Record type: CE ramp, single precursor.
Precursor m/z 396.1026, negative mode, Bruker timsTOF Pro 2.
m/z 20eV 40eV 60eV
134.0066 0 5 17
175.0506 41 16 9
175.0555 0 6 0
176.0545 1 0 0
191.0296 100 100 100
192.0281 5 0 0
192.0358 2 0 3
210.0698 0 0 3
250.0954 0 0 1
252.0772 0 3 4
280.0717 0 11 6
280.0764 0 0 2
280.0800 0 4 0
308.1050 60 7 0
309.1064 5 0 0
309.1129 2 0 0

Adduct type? [M-H]-
Formula: C20H19N3O4S
Compound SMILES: CC(Sc1nc2ccccc2c(=O)n1C)C(=O)Nc1ccc2c(c1)OCCO2
